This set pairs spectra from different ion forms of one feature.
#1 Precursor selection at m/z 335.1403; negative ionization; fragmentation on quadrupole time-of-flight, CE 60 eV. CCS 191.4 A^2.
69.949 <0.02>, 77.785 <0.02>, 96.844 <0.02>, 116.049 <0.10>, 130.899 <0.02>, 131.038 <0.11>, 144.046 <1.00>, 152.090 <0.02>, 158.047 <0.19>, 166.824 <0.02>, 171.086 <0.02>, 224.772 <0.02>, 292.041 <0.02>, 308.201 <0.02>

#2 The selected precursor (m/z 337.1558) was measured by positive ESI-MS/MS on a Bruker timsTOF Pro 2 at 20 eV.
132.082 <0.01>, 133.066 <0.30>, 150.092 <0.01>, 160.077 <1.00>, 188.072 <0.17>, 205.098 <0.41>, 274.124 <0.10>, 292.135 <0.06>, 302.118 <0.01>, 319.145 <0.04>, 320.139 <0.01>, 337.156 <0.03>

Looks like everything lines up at 336.1476 from 335.1403 as [M-H]-; 336.1485 from 337.1558 as [M+H]+ neutral.
Q: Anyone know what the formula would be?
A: C20H20N2O3
Q: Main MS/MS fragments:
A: from the [M+H]+ precursor, 274.124 C19H16NO+; 205.098 C11H13N2O2+; 188.072 C11H10NO2+; 160.077 C10H10NO+; 133.066 C9H9O+
Q: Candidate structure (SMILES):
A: C1c2ccccc2C(NC(=O)Cc2c[nH]c3ccc(OC)cc23)C1O
